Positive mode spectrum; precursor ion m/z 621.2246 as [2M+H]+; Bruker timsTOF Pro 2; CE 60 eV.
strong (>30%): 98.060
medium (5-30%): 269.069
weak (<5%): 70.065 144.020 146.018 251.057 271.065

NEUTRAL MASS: 310.1084
FORMULA: C15H19ClN2O3
FRAGMENTS: 269.069 C12H14ClN2O3+, 98.060 C5H8NO+
GROUPS: amide; lactam; benzene ring; aryl chloride
SMILES: CC(C)Oc1c(Cl)cccc1NC(=O)C1CCCC(=O)N1
